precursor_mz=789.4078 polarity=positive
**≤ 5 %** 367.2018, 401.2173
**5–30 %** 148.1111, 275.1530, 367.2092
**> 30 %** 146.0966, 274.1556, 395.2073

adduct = [2M+H]+
neutral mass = 394.2005
formula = C22H26N4O3
fragments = 395.2073 C22H27N4O3+; 274.1556 C15H20N3O2+; 146.0966 C10H12N+
smiles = c1(=O)cc(C(=O)N2CCN(C3CCCN(c4ccccc4)C3=O)CC2)ccn1C
name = 1-methyl-4-[4-(2-oxo-1-phenylpiperidin-3-yl)piperazine-1-carbonyl]-1,2-dihydropyridin-2-one
instrument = Bruker timsTOF Pro 2
collision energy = 60 eV
ccs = 270.1
